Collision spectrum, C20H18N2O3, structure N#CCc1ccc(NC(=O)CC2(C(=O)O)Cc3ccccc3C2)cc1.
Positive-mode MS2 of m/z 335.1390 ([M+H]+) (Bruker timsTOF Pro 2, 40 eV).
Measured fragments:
290.135:5 / 169.028:9 / 159.055:35 / 157.064:13 / 133.077:7 / 133.066:7 / 131.085:22 / 131.062:34 / 130.080:5 / 129.071:100
106.064:8 / 104.049:6 / 93.057:7 / 91.057:7 / 77.038:6
CCS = 176.1
